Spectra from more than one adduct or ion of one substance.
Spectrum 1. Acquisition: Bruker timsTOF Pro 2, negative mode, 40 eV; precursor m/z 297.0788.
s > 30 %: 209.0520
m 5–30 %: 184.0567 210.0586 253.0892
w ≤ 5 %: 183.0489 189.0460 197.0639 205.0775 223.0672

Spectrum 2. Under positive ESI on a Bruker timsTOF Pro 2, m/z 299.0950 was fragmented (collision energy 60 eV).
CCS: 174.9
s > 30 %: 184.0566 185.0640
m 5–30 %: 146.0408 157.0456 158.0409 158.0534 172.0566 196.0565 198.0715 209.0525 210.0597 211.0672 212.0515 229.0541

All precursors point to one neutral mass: 298.0861 from 297.0788 as [M-H]-, 298.0877 from 299.0950 as [M+H]+.
Chemical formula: C15H11FN4O2. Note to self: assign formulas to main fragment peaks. from the [M+H]+ precursor, 184.0566 C12H7FN+; 172.0566 C11H7FN+; 158.0409 C10H5FN+; 157.0456 C11H6F+; 146.0408 C9H5FN+. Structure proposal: Cn1nncc1C=Cc1cc(C(=O)O)c2ccc(F)cc2n1.
